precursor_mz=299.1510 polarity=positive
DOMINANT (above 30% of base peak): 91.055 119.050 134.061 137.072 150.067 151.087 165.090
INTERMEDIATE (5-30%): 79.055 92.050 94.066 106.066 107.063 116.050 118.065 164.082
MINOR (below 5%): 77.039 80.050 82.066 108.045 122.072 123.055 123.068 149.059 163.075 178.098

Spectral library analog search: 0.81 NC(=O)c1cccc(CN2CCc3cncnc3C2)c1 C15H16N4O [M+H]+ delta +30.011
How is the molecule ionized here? [M+H]+
If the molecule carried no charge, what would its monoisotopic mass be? 298.1430
MolecularFormula: C16H18N4O2
Peak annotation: 164.082 C8H10N3O+; 151.087 C8H11N2O+; 150.067 C7H8N3O+; 137.072 C7H9N2O+; 134.061 C8H8NO+; 119.050 C8H7O+; 106.066 C7H8N+; 91.055 C7H7+
Assigned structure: COc1cc2c(nn1)CCN(Cc1cccc(C(N)=O)c1)C2
Instrument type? Bruker timsTOF Pro 2
Energy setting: 40 eV
